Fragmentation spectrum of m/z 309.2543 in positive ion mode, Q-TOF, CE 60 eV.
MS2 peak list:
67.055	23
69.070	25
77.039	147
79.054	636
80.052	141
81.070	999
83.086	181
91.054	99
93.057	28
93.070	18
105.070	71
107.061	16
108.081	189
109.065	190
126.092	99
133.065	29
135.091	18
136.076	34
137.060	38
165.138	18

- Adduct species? [M+H]+
- Mass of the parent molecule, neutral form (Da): 308.2464
- Precursor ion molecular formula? C18H33N2O2+
- Which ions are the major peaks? 109.065 C7H9O+, 108.081 C7H10N+, 83.086 C6H11+, 81.070 C6H9+, 79.054 C6H7+
- Fragment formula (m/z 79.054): C6H7+
- Lost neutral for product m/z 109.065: C11H24N2O
- What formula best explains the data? C18H32N2O2
- Rings/DBs: 4
- Which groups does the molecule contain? amide
- In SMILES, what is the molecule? CC(C)CC1CCCCCN1C(=O)C1CCC(C(N)=O)CC1
